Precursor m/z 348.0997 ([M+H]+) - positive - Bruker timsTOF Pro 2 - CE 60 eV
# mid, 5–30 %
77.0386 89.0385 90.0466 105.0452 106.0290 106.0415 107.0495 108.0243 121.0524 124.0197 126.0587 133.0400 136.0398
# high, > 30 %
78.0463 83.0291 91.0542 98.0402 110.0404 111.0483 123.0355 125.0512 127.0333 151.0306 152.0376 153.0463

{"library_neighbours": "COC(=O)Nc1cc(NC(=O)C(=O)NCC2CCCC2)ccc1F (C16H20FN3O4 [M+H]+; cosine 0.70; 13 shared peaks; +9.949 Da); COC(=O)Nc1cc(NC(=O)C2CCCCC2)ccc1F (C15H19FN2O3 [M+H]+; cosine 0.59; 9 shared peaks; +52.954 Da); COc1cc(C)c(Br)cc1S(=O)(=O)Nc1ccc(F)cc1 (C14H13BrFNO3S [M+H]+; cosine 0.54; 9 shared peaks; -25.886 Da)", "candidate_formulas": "C16H14FN3O5 (+1.9 ppm), C15H19ClFNO5 (-3.3 ppm), C12H20ClF2NO6 (-6.6 ppm); 91 CHNOPSFCl formulas within 10 ppm", "formula": "C16H14FN3O5", "groups": "amide, methoxy, nitro, carbamate, benzene ring, aryl fluoride", "smiles": "COC(=O)Nc1cc(NC(=O)Cc2ccc([N+](=O)[O-])cc2)ccc1F"}
